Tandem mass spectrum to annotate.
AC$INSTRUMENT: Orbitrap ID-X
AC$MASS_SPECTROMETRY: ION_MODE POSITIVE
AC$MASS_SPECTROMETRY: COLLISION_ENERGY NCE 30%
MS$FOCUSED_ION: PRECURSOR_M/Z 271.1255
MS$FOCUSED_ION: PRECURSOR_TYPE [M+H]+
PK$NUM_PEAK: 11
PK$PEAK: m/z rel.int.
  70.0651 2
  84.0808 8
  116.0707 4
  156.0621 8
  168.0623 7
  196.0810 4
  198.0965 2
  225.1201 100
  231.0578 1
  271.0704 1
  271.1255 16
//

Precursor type [M+H]+; M(neutral) = 271.1255 - 1.0073 = 270.1182 Da.
Q: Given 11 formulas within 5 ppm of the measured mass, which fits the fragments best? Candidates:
C8H22N4O2S2 -0.7 ppm, 93%
C13H16F2N2O2 +0.9 ppm, 99%
C14H20FO2P -1.0 ppm, 76%
C8H14N8O3 -2.5 ppm, 11%
With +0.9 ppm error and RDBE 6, C13H16F2N2O2 fits the fragments better than the alternatives.
Peak-by-peak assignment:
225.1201 C12H15F2N2+, loss of formic acid (or H2O + CO) (CH2O2)
196.0810 C10H10F2N2+, loss of C3H7O2
168.0623 C9H8F2N+, loss of C4H9NO2
156.0621 C8H8F2N+, loss of C5H9NO2
84.0808 C5H10N+, loss of C8H7F2NO2
Explained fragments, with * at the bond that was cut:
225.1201 *C(C)N1CCN(c2cc(F)ccc2F)CC1
196.0810 *N1CCN(c2cc(F)ccc2F)CC1
Record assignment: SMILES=CC(C(=O)O)N1CCN(c2cc(F)ccc2F)CC1; formula=C13H16F2N2O2
